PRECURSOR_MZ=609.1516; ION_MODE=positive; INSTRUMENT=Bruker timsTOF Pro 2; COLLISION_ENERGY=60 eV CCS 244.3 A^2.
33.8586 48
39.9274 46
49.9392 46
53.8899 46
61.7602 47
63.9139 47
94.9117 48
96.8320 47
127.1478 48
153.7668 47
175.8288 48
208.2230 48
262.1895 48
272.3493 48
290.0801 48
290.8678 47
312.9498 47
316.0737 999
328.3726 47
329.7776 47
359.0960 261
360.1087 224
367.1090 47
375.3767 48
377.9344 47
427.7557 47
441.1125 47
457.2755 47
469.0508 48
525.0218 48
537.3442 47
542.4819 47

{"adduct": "[2M+Na]+", "neutral_mass": "293.0819", "formula": "C15H16ClNO3", "smiles": "CC1(C)CN(C(=O)c2oc3ccccc3c2Cl)CC1O", "name": "1-(3-chloro-1-benzofuran-2-carbonyl)-4,4-dimethylpyrrolidin-3-ol"}
